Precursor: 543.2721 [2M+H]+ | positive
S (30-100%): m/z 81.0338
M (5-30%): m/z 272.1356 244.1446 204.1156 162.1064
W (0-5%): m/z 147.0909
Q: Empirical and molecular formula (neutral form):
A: C15H17N3O2
Q: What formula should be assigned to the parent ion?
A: C30H35N6O4+
Q: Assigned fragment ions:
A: 244.1446 C14H18N3O+, 147.0909 C9H11N2+, 81.0338 C5H5O+
Q: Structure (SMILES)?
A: O=C1C(NCc2ccco2)CCCN1c1cccnc1
Q: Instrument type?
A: Bruker timsTOF Pro 2
Q: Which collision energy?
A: 60 eV
Q: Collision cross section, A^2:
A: 221.3
